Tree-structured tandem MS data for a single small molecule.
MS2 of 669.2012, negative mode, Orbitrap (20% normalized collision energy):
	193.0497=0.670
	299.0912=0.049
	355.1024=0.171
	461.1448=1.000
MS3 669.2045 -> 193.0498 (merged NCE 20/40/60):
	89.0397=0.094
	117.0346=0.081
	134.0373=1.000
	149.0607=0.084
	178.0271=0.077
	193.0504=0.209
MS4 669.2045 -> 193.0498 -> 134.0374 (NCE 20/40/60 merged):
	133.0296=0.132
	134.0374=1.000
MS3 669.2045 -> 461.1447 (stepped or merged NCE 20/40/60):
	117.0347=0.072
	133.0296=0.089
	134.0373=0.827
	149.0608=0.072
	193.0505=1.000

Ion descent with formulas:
C30H37O17- -(C20H28O13)-> C10H9O4- -(C2H3O2)-> C8H6O2-
C30H37O17- -(C7H12O7)-> C23H25O10-
adduct	[M+HCOO]-
formula	C29H36O15
smiles	COc1cc(C=CC(=O)OCc2ccc(OC3OC(CO)C(O)C(O)C3O)cc2)ccc1OC1OC(CO)C(O)C(O)C1O
name	Bletilloside A
